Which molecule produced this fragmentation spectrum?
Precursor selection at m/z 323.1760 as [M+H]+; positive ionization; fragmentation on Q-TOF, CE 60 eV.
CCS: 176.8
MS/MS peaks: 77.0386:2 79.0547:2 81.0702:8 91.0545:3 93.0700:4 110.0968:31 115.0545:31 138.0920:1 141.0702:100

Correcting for [M+H]+, the parent compound comes out at 323.1760 - 1.0073 = 322.1687 Da.
Q: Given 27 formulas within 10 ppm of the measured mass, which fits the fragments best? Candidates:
C13H22N8S -0.3 ppm, 100%
C17H23FN2O3 -1.7 ppm, 100%
C20H22N2O2 +1.8 ppm, 100%
C15H23ClN6 +4.5 ppm, 100%
C15H20F2N6 -9.4 ppm, 100%
NOTE: C20H22N2O2 and C13H22N8S tie on coverage -> reporting C20H22N2O2 (+1.8 ppm, RDBE 11)
Given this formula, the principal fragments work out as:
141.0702 C11H9+, loss of C9H14N2O2
110.0968 C7H12N+, loss of C13H11NO2
93.0700 C7H9+, loss of C13H14N2O2
91.0545 C7H7+, loss of C13H16N2O2; benzyl/tropylium
81.0702 C6H9+, loss of C14H14N2O2
Q: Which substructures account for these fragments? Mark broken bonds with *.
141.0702 *Cc1cccc2ccccc12
110.0968 *N1CC2CCCC2(*)C1
Structure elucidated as C1CC2CN(C(=O)Cc3cccc4ccccc34)CC2(C(N)=O)C1; its formula is C20H22N2O2.
